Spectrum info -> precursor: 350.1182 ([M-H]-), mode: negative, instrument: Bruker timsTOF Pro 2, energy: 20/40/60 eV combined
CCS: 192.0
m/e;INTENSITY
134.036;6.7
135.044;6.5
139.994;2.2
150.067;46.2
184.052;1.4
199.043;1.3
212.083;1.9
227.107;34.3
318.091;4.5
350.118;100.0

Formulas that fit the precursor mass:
C16H21N3O4S (+0.6 ppm), C14H23F2N3OS2 (+1.2 ppm), C10H21ClF3N5O3 (-8.6 ppm), C12H22F4NO4P (+9.2 ppm); 74 CHNOPSFCl formulas within 10 ppm
State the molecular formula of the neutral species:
C16H21N3O4S
Assign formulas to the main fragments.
318.091 C15H16N3O3S-, 150.067 C7H8N3O-, 134.036 C6H4N3O-
Determine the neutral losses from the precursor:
CH4O (methanol) to 318.091
Identify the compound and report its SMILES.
COCCS(=O)(=O)c1ccc(C(=O)Nc2cc(C(C)C)n[nH]2)cc1
